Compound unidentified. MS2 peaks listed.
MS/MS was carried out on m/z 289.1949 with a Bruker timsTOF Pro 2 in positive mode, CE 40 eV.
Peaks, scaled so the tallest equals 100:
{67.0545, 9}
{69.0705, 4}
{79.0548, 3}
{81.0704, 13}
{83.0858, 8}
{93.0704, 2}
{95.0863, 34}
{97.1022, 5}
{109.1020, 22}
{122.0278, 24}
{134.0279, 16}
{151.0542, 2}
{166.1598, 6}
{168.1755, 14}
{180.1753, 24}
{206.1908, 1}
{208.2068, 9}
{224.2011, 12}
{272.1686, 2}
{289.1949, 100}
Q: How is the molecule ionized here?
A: [M+H]+
Q: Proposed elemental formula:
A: C14H28N2O2S
Q: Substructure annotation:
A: tertiary amine; sulfonamide; piperidine
Q: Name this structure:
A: 3-{2-azaspiro[5.6]dodecan-2-yl}propane-1-sulfonamide
Q: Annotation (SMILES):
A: NS(=O)(=O)CCCN1CCCC2(CCCCCC2)C1
